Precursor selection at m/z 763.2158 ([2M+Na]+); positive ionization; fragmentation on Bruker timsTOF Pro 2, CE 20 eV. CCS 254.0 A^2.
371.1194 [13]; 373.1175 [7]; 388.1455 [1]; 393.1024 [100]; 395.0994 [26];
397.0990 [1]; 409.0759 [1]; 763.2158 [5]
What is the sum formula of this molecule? C17H23ClN2O3S.
